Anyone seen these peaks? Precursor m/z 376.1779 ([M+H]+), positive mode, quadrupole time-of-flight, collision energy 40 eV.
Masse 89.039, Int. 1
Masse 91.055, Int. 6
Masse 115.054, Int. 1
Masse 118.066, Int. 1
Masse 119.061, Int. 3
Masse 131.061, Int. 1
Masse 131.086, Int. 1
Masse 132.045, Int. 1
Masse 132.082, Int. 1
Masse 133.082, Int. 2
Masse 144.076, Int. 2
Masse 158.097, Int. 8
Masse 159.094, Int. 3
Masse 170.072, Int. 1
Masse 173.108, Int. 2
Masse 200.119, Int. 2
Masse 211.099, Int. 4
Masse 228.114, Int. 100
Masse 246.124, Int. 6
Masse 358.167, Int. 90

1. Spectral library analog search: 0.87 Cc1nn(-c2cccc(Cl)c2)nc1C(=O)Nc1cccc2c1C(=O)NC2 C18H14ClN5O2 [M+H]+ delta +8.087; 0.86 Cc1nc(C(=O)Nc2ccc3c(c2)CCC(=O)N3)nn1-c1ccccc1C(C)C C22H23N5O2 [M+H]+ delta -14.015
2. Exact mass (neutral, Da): 375.1695
3. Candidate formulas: C17H30Cl2F3N (-0.3 ppm), C15H31F2NO3S2 (-1.9 ppm), C21H21N5O2 (+2.9 ppm), C12H27ClFN5O5 (+5.7 ppm), C12H31Cl2N7S (-8.7 ppm); 73 CHNOPSFCl formulas within 10 ppm
4. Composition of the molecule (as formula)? C21H21N5O2
5. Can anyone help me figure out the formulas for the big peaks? 358.167 C21H20N5O+, 228.114 C13H14N3O+, 91.055 C7H7+
6. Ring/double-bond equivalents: 14
7. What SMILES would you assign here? Cc1nc(C(=O)Nc2cccc3c2C(=O)NC3)nn1-c1ccccc1C(C)C
8. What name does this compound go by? 5-methyl-N-(3-oxo-2,3-dihydro-1H-isoindol-4-yl)-1-[2-(propan-2-yl)phenyl]-1H-1,2,4-triazole-3-carboxamide
